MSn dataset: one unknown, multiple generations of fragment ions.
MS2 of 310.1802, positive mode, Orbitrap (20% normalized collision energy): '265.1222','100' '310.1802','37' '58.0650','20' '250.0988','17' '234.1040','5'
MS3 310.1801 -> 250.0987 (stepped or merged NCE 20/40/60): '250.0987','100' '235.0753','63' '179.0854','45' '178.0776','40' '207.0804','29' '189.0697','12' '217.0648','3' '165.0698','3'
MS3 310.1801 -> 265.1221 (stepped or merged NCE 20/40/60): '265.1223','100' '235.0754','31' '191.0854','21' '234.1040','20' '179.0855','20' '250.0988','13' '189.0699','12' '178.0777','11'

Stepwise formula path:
C20H24NO2+ -(C3H10N)-> C17H14O2+
C20H24NO2+ -(C2H7N)-> C18H17O2+
{"adduct": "[M+H]+", "formula": "C20H23NO2", "class": "Alkaloids and derivatives / 6,6a-secoaporphines", "np_class": "Alkaloids / Tyrosine alkaloids", "smiles": "COc1cc(CCN(C)C)c2ccc3ccccc3c2c1OC", "name": "Atherosperminine", "main_family": "Annonaceae"}
